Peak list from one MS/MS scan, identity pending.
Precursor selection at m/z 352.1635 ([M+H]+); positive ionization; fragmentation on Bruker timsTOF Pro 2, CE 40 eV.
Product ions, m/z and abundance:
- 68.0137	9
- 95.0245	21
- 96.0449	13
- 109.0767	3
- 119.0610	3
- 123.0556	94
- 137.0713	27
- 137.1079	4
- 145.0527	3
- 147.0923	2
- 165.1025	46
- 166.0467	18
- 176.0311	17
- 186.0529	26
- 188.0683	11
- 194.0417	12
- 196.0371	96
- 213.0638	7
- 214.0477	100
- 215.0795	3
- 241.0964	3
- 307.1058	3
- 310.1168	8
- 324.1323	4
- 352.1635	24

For [M+H]+ the neutral molecule weighs 352.1635 - 1.0073 = 351.1562.
Elemental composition C18H20F3N3O (+1.1 ppm, RDBE 9), picked from 53 formulas within 10 ppm.
My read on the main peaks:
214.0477 C10H7F3NO+, loss of C8H14N2
196.0371 C10H5F3N+, loss of C8H16N2O
194.0417 C10H6F2NO+, loss of C8H15FN2
186.0529 C9H7F3N+, loss of C9H14N2O
176.0311 C10H4F2N+, loss of C8H17FN2O
166.0467 C9H6F2N+, loss of C9H15FN2O
165.1025 C9H13N2O+, loss of C9H8F3N
137.0713 C7H9N2O+, loss of C11H12F3N
123.0556 C6H7N2O+, loss of C12H14F3N
Substructures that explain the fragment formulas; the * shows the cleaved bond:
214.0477 *C(=O)N1CCc2c1cccc2C(F)(F)F
186.0529 *N1CCc2c1cccc2C(F)(F)F
165.1025 *C(=O)c1cn(CC)nc1C(C)C
137.0713 *C(=O)c1cn(*)nc1C(C)C
The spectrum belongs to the C18H20F3N3O compound CCn1cc(C(=O)N2CCc3c2cccc3C(F)(F)F)c(C(C)C)n1.
